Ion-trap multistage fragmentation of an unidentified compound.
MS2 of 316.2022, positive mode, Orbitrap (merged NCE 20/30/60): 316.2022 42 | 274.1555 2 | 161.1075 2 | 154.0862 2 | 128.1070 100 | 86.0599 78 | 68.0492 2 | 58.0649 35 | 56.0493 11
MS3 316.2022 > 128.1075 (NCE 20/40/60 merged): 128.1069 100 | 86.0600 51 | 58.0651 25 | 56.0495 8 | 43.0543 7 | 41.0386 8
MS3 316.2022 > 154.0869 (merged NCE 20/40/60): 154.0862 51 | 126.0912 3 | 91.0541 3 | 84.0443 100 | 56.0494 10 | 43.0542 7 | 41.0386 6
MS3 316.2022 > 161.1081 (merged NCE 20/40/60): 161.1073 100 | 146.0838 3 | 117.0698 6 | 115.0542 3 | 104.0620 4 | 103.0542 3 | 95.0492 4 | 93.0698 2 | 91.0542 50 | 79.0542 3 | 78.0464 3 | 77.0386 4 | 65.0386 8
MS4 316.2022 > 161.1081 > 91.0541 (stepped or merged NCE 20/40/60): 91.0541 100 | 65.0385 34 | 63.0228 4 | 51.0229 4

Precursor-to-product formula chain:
C18H26N3O2+ -(C11H12N2O)-> C7H14NO+
C18H26N3O2+ -(C8H13NO2)-> C10H13N2+
Ionization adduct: [M+H]+
Identify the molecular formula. C18H25N3O2
Structure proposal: CC(C)c1ccc(-c2noc(C3CN(C(C)C)CCO3)n2)cc1
